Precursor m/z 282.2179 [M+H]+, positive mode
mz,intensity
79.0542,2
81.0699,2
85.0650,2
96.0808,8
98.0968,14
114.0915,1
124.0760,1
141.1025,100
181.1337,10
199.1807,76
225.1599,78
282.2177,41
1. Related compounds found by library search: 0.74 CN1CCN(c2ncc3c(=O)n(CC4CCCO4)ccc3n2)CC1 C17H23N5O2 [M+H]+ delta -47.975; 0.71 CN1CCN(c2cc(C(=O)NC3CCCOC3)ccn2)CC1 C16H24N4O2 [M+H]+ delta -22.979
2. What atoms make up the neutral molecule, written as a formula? C15H27N3O2
3. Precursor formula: C15H28N3O2+
4. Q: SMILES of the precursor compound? C=CCNC(=O)N1CCCC(CNC(=O)C(C)(C)C)C1
5. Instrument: Bruker timsTOF Pro 2
6. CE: 20/40/60 eV combined
7. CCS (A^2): 171.0
